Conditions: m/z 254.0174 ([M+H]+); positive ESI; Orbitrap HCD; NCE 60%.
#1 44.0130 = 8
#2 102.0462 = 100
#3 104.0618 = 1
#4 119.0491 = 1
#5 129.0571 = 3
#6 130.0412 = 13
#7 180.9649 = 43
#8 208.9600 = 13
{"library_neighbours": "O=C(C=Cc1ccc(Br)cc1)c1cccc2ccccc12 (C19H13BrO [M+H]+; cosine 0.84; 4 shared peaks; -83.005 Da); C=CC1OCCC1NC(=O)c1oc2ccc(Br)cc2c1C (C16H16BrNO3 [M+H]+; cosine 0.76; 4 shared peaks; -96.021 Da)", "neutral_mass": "253.0102", "formula": "C11H12BrNO", "precursor_ion": "C11H13BrNO+", "class": "Cinnamic acids and derivatives / Cinnamic acid amides", "groups": "amide, benzene ring, aryl bromide", "smiles": "CCNC(=O)C=Cc1cccc(Br)c1", "name": "Cinromide"}
